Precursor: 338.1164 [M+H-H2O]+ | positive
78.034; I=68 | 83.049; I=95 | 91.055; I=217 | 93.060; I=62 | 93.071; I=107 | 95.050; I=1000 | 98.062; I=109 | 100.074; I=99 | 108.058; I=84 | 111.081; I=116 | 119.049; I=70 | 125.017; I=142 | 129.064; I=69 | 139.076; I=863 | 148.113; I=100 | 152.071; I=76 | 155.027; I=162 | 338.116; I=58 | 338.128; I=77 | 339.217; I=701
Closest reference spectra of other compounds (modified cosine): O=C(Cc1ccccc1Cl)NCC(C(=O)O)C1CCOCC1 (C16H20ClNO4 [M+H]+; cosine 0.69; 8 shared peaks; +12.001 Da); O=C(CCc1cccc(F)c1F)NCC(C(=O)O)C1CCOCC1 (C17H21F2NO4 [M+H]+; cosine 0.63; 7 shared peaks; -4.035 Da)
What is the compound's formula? C17H22ClNO5
Ring/double-bond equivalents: 7
Moieties: carboxylic acid; amide; benzene ring; aryl chloride
Structure, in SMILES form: Cc1ccc(Cl)c(OCC(=O)NCC(C(=O)O)C2CCOCC2)c1
Instrument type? Bruker timsTOF Pro 2
Which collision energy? stepped 20/40/60 eV
CCS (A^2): 182.6
